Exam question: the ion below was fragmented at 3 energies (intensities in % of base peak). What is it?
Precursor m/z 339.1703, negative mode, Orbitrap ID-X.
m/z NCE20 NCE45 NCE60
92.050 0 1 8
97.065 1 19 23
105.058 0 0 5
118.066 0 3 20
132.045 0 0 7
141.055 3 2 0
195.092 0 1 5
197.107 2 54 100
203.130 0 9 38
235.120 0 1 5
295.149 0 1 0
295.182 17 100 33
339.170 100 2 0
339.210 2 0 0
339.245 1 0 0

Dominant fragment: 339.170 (C20H23N2O3-) at low energy, 197.107 (C13H13N2-) at high energy.
{"adduct": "[M-H]-", "formula": "C20H24N2O3", "smiles": "CC(C)(CC(=O)O)CC(=O)Nc1cccc(CCc2ccncc2)c1", "name": "3,3-dimethyl-5-oxo-5-{3-[2-(4-pyridinyl)ethyl]anilino}pentanoic acid"}
